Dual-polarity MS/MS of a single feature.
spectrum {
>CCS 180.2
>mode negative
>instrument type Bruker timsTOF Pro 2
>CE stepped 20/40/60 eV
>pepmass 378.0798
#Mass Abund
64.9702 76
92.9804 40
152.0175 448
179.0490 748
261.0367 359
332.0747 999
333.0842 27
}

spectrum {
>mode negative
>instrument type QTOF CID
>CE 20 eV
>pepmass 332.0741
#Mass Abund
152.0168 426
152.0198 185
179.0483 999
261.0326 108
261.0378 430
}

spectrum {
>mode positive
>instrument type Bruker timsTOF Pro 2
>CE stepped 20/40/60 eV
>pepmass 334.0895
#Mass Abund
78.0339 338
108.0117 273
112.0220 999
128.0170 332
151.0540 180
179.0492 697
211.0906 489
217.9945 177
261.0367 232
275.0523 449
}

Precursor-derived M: 333.0816 from 378.0798 as [M+HCOO]-, 333.0814 from 332.0741 as [M-H]-, 333.0822 from 334.0895 as [M+H]+.
Which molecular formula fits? C12H19N3O4S2
What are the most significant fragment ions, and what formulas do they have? from the [M+HCOO]- precursor, 332.0747 C12H18N3O4S2-; 261.0367 C9H13N2O3S2-; 179.0490 C5H11N2O3S-; 152.0175 C7H6NOS-; 64.9702 HO2S-
Compound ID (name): N,N-dimethyl-2-[N-methyl-5-(acetamidomethyl)thiophene-2-sulfonamido]acetamide
Molecular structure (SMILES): CC(=O)NCc1ccc(S(=O)(=O)N(C)CC(=O)N(C)C)s1
